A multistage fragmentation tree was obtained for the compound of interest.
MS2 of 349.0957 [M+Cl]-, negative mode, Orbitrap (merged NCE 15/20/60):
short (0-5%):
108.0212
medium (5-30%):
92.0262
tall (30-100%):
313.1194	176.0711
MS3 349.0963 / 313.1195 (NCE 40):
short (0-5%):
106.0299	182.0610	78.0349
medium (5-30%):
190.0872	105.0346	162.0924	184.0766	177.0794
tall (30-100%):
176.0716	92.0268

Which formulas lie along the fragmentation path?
C17H18ClN2O4-, minus ClH gives C17H17N2O4-
{"formula": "C17H18N2O4", "smiles": "OC(=O)C(C)(C)NC(=O)c1cccc(OCc2cccnc2)c1", "name": "2-methyl-2-({3-[(pyridin-3-yl)methoxy]phenyl}formamido)propanoic acid"}
